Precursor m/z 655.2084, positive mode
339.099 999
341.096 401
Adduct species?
[2M+Na]+
Neutral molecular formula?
C16H17ClN4O
MS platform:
Bruker timsTOF Pro 2
Energy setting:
60 eV
Collision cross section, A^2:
253.7
